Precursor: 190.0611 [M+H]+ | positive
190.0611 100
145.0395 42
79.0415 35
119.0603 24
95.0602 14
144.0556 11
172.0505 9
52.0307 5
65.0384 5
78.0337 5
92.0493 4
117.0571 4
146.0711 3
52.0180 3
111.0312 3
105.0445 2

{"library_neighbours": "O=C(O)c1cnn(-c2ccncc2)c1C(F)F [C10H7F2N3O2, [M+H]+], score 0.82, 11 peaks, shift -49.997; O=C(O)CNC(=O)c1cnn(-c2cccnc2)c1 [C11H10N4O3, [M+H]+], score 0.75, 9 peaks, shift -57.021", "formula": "C9H7N3O2", "fragments": "172.0505 C9H6N3O+; 146.0711 C8H8N3+; 144.0556 C8H6N3+; 79.0415 C5H5N+; 78.0337 C5H4N+", "neutral_losses": "H2O (water) to 172.0505; CO2 (carbon dioxide) to 146.0711; CH2O2 (formic acid (or H2O + CO)) to 144.0556", "groups": "carboxylic acid, pyridine, pyrazole", "smiles": "O=C(O)c1cnn(-c2ccncc2)c1", "instrument": "Orbitrap ID-X, MSn scans merged into one pseudo-MS2", "collision_energy": "stepped or merged NCE 20/40/45/60"}
